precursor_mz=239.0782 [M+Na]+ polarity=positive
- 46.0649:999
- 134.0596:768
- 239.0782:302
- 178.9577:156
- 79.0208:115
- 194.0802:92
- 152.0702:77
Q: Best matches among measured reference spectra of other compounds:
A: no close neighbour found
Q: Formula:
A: C12H12N2O2
Q: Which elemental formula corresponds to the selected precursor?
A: C12H12N2NaO2+
Q: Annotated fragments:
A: 194.0802 C11H11N2Na+
Q: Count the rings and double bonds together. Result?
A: 8
Q: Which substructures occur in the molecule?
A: carboxylic acid, benzene ring, pyrazole
Q: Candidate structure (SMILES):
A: Cc1ccc(-n2nc(C(=O)O)cc2C)cc1
Q: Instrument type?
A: Orbitrap ID-X
Q: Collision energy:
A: NCE 20
